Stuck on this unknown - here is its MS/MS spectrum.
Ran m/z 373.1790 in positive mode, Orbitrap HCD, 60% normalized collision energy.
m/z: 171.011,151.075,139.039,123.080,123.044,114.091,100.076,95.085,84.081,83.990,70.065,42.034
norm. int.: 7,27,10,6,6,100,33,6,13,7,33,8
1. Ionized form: [M+H]+
2. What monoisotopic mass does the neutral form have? 372.1719
3. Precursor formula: C17H29N2O5S+
4. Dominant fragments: 114.091 C6H12NO+; 100.076 C5H10NO+; 70.065 C4H8N+
5. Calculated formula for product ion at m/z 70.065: C4H8N+
6. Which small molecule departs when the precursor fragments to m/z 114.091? C11H17NO4S
7. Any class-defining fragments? 100.076 = methylene-morpholinium
8. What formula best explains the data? C17H28N2O5S
9. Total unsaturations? 5
10. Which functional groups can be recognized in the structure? tertiary amine; sulfonamide; benzene ring; morpholine
11. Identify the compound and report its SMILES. CCOc1cc(S(=O)(=O)NCCN2CCOCC2)c(OCC)cc1C
